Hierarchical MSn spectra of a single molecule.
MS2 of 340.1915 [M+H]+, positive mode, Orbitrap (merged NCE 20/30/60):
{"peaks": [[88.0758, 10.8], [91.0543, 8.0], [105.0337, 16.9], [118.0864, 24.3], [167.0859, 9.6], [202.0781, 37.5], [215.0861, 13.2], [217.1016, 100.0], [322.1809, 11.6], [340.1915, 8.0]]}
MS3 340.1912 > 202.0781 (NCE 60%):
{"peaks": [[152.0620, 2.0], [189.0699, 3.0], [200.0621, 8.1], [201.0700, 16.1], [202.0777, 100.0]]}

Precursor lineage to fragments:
C21H26NO3+ -(C5H16NO3)-> C16H10+
1. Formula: C21H25NO3
2. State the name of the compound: 5-[bis(2-hydroxyethyl)amino]-1,1-diphenylpent-3-yn-1-ol
3. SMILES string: c1ccccc1C(O)(CC#CCN(CCO)CCO)c1ccccc1
